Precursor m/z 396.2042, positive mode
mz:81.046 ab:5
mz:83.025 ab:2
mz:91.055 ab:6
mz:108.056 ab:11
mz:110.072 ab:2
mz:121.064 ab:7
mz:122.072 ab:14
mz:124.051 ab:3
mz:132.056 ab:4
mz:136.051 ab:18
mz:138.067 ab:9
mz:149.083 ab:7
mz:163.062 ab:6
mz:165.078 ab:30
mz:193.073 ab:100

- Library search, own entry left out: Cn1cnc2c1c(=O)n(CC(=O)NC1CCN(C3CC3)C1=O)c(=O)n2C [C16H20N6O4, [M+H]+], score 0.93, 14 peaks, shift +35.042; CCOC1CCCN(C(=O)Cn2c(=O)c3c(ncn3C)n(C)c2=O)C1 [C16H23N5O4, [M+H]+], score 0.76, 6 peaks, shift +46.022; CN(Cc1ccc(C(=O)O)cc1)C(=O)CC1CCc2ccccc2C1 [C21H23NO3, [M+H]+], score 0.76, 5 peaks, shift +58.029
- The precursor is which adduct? [M+H]+
- Neutral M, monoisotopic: 395.1957
- Which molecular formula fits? C21H25N5O3
- Write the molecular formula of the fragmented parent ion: C21H26N5O3+
- Detected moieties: amide, benzene ring, imidazole, pyrimidine
- Structure, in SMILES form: Cn1cnc2c1c(=O)n(CC(=O)NCC1(c3ccccc3)CCCC1)c(=O)n2C
- Which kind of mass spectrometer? Bruker timsTOF Pro 2
- Which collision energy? 60 eV
- CCS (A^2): 186.6
